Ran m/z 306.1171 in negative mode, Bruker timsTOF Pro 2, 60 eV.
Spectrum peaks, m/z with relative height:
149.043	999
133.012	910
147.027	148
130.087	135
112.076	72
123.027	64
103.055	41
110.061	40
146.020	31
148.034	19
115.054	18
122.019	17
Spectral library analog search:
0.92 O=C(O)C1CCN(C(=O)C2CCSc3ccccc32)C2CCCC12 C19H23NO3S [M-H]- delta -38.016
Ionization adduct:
[M-H]-
Candidate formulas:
C16H21NO3S (+0.5 ppm), C12H23ClN3O2P (+8.9 ppm), C10H21ClF3N3O2 (-10.0 ppm); 32 CHNOPSFCl formulas within 10 ppm
Formula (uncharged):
C16H21NO3S
Formula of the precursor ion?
C16H20NO3S-
What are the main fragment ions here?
149.043 C9H9S-, 147.027 C9H7S-, 133.012 C8H5S-
Which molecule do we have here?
4-[(3,4-dihydro-2H-1-benzothiopyran-4-yl)formamido]hexanoic acid
Proposed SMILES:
CCC(CCC(=O)O)NC(=O)C1CCSc2ccccc21
